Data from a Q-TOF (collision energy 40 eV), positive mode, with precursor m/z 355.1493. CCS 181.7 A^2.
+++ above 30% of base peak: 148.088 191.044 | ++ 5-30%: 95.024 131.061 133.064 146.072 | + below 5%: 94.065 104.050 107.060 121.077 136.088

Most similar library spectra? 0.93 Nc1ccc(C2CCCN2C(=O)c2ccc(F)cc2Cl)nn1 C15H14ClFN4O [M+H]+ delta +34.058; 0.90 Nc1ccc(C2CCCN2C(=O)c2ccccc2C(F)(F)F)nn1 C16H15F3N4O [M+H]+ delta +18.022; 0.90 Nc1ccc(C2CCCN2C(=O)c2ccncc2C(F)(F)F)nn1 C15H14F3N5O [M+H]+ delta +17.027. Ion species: [M+H]+. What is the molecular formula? C15H17F3N6O. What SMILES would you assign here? Nc1ccc(C2CCCN2C(=O)c2cnn(CCC(F)(F)F)c2)nn1. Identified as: 6-{1-[1-(3,3,3-trifluoropropyl)-1H-pyrazole-4-carbonyl]pyrrolidin-2-yl}pyridazin-3-amine.
